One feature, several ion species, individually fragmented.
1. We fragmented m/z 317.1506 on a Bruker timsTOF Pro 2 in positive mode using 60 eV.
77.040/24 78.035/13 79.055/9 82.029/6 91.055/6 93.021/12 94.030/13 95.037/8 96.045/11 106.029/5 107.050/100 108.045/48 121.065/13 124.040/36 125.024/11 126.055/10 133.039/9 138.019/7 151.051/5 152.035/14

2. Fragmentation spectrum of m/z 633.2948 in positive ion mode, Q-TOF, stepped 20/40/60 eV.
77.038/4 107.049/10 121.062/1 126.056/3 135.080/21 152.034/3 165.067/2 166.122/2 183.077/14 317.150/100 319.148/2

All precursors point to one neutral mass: 316.1433 from 317.1506 as [M+H]+; 316.1438 from 633.2948 as [2M+H]+.
Question: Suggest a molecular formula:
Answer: C17H20N2O4
Question: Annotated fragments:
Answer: from the [M+H]+ precursor, 152.035 C7H6NO3+; 124.040 C6H6NO2+; 108.045 C6H6NO+; 107.050 C7H7O+; 77.040 C6H5+
Question: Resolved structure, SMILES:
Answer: COc1cc(=O)[nH]cc1C(=O)N(C)C(C)Cc1ccc(O)cc1
